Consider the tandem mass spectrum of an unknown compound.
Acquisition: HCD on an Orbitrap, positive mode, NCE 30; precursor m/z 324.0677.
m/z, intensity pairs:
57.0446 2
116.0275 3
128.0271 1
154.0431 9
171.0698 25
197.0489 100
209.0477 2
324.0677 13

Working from [M+H]+: M = 324.0677 - 1.0073 = 323.0604 Da.
Taking C13H14ClN5OS from the 42 candidates at 5 ppm (-1.0 ppm error, RDBE 9).
Fragment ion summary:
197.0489 C7H9N4OS+, loss of C6H6ClN
171.0698 C6H11N4S+, loss of C7H4ClNO
154.0431 C6H8N3S+, loss of C7H7ClN2O
Substructures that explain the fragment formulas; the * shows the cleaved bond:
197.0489 *C(=O)NC1CN(c2nnc(C)s2)C1
171.0698 *NC1CN(c2nnc(C)s2)C1
154.0431 *C1CN(c2nnc(C)s2)C1
Hit: 1-(3-Chlorophenyl)-3-[1-(5-methyl-1,3,4-thiadiazol-2-yl)azetidin-3-yl]urea, C13H14ClN5OS, Cc1nnc(N2CC(NC(=O)Nc3cccc(Cl)c3)C2)s1
